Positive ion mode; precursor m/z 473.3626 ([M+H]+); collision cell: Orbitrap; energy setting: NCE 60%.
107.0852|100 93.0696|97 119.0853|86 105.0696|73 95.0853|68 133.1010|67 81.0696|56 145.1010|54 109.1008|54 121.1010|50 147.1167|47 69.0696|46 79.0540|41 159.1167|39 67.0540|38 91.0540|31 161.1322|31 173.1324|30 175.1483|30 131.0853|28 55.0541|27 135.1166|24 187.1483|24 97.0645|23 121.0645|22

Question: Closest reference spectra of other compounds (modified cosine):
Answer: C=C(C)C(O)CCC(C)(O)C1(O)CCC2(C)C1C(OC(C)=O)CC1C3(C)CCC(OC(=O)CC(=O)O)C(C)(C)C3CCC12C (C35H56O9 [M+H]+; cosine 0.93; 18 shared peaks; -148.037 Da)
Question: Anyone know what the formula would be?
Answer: C30H48O4
Question: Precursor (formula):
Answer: C30H49O4+
Question: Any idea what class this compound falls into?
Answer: Lipids and lipid-like molecules > Steroids and steroid derivatives > Cucurbitacins
Question: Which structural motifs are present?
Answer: ketone; alcohol; steroid-type tetracycle
Question: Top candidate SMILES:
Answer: CC(C(O)C=CC(C)(C)O)C1CCC2(C)C3C(=O)C=C4C(CCC(O)C4(C)C)C3(C)CCC12C
